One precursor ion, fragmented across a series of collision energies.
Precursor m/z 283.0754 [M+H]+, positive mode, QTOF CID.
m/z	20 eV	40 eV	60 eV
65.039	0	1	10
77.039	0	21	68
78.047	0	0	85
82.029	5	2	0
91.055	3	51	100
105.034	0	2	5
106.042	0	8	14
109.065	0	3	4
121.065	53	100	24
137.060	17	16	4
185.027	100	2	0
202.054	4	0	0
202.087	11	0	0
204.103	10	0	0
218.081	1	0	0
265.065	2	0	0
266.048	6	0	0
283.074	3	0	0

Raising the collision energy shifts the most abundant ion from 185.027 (C8H9O3S+) to 91.055 (C7H7+).
- What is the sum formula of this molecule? C12H14N2O4S
- Candidate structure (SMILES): COc1ccc(S(=O)(=O)NCc2cocn2)c(C)c1
- What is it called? 4-methoxy-2-methyl-N-[(1,3-oxazol-4-yl)methyl]benzene-1-sulfonamide
